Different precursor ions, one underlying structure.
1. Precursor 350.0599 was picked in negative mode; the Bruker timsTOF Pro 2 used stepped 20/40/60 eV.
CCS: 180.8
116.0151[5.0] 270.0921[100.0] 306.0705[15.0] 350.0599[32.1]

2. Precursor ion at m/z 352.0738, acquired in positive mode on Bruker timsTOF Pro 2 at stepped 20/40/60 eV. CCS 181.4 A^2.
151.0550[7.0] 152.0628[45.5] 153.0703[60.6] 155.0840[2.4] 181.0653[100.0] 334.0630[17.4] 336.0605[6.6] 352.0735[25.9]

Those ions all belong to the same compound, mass 351.0672 from 350.0599 as [M-H]-, 351.0665 from 352.0738 as [M+H]+.
Suggest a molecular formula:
C20H14ClNO3
Main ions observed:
from the [M-H]- precursor, 306.0705 C19H13ClNO-, 270.0921 C19H12NO-, 116.0151 C7H2NO-
Identify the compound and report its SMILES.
O=C(O)c1cc(NC(=O)c2ccccc2-c2ccccc2)ccc1Cl
